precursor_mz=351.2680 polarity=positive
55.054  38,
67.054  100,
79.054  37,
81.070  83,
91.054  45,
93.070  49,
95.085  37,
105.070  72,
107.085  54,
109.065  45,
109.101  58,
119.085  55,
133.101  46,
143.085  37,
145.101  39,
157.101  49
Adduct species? [M+H-H2O]+. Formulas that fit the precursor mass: C15H34F2N6O2 (+0.4 ppm), C25H36O2 (-0.7 ppm), C20H39F3S (-3.2 ppm); 10 CHNOPSFCl formulas within 5 ppm. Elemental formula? C25H36O2. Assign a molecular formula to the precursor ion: C25H35O+. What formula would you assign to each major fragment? 105.070 C8H9+; 81.070 C6H9+; 67.054 C5H7+. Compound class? Sesterterpenoids. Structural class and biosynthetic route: Terpenoids > Sesterterpenoids. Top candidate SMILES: CC(C)=CC=CC(C)C1CCC2(C)CC3C(C)=CC(=O)C3C(CO)=CCC12. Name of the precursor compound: (6a)-21,21-O-dihydroophiobolin G. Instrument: Orbitrap ID-X. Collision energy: NCE 60.
